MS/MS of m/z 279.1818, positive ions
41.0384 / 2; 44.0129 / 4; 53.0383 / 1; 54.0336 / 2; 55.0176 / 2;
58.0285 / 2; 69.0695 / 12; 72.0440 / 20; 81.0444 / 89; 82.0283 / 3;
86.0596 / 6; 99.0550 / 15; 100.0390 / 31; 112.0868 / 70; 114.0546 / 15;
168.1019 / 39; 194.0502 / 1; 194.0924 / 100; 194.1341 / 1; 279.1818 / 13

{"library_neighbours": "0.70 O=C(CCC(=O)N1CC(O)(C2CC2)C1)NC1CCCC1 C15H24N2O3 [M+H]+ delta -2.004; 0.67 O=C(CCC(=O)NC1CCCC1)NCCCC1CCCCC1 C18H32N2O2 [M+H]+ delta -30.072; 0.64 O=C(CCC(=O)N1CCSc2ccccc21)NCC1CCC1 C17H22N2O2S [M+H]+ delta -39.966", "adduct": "[M+H]+", "formula": "C14H22N4O2", "fragments": "194.0924 C9H12N3O2+; 168.1019 C9H14NO2+; 114.0546 C5H8NO2+; 112.0868 C5H10N3+; 100.0390 C4H6NO2+; 99.0550 C4H7N2O+; 81.0444 C4H5N2+; 72.0440 C3H6NO+", "smiles": "CN(Cc1ccn[nH]1)C(=O)CCC(=O)NC1CCCC1", "instrument": "Orbitrap ID-X", "collision_energy": "merged NCE 15/20/60"}
